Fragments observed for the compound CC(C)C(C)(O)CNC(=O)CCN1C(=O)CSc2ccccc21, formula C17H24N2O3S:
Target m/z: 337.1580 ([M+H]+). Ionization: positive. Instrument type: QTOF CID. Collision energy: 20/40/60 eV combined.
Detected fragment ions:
DOMINANT at m/z 220.044; 150.038; 178.033; 117.058; 319.148.
INTERMEDIATE at m/z 154.123; 166.033; 83.086; 152.034.
MINOR at m/z 109.011; 222.038; 237.069; 180.029; 84.045.
Collision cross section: 180.8
